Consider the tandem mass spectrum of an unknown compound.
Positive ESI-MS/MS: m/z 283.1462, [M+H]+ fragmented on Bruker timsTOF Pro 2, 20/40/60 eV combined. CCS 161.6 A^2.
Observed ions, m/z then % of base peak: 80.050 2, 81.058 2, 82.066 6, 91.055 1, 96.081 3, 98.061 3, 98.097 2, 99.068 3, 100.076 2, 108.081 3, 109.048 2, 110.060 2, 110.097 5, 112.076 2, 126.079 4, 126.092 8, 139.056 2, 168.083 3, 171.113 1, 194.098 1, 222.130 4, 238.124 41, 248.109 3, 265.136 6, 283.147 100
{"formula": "C14H19FN2O3", "smiles": "c1cccc(F)c1OCCN1CCCC(O)(C(N)=O)C1", "name": "1-[2-(2-fluorophenoxy)ethyl]-3-hydroxypiperidine-3-carboxamide"}
